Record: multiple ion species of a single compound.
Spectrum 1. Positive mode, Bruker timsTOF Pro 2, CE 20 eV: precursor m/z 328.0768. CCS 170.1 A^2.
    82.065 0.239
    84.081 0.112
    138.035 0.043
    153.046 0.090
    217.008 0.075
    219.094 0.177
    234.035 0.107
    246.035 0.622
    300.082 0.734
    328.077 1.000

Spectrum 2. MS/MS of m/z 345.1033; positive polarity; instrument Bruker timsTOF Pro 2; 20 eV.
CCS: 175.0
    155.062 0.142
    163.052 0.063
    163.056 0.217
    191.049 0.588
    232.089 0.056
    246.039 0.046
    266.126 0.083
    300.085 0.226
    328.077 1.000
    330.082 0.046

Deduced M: 344.0961 from 328.0768 as [M+H-NH3]+, 344.0960 from 345.1033 as [M+H]+.
Formula: C13H17FN4O4S
Annotated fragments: from the [M+H]+ precursor, 330.082 C12H15FN4O4S+; 328.077 C13H15FN3O4S+; 232.089 C12H11FN3O+; 163.056 C10H8FO+; 155.062 C7H8FN2O+
Best-matching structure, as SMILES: NC(=O)c1cc(NC(=O)C2CCN(S(N)(=O)=O)CC2)ccc1F
Molecule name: N-(3-carbamoyl-4-fluorophenyl)-1-sulfamoylpiperidine-4-carboxamide
